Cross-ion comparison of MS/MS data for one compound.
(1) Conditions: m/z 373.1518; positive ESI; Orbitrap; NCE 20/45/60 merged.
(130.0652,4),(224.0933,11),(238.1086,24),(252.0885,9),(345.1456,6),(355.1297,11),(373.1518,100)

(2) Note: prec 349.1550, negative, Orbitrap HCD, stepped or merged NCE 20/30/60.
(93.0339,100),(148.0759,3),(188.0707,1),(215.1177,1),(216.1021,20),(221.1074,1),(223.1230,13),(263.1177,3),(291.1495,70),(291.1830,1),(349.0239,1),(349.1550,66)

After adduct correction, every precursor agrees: 350.1626 from 373.1518 as [M+Na]+; 350.1623 from 349.1550 as [M-H]-.
Which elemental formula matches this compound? C21H22N2O3. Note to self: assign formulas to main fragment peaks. from the [M-H]- precursor, 291.1495 C19H19N2O-; 223.1230 C15H15N2-; 148.0759 C9H10NO-; 93.0339 C6H5O-. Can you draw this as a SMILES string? O=C(COc1ccccc1)Nc1ccc2c(c1)N(C(=O)C1CC1)CCC2.
